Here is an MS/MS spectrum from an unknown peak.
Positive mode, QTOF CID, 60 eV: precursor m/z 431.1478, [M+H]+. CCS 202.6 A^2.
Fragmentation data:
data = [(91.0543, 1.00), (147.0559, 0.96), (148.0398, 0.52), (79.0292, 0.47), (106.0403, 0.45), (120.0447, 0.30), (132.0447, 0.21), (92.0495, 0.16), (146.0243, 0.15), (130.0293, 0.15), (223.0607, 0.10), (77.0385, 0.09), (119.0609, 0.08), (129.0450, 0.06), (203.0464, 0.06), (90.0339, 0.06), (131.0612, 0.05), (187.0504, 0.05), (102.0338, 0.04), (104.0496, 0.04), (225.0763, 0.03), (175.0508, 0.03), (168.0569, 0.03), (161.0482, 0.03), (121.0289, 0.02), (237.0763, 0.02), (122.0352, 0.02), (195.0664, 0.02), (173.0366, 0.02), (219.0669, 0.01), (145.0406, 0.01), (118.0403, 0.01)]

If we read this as [M+H]+, the neutral should be 431.1478 - 1.0073 = 430.1405 Da.
Formula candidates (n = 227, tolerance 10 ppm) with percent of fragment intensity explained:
C20H23N4O5P -0.2 ppm, 100%
C21H23ClN4O4 -0.6 ppm, 100%
C22H18N6O4 +3.7 ppm, 100%
Coverage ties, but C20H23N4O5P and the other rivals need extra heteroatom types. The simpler C22H18N6O4 is right (+3.7 ppm; RDBE 17).
Explaining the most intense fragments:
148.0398 C8H6NO2+, loss of C14H13N5O2
147.0559 C8H7N2O+, loss of C14H12N4O3
132.0447 C8H6NO+, loss of C14H13N5O3
120.0447 C7H6NO+, loss of C15H13N5O3
92.0495 C6H6N+, loss of C16H13N5O4
91.0543 C7H7+, loss of C15H12N6O4; benzyl/tropylium
79.0292 C4H3N2+, loss of C18H16N4O4
In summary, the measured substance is O=C(Cn1c(-c2ncccn2)noc1=O)Nc1ccccc1C(=O)NCc1ccccc1, of composition C22H18N6O4.
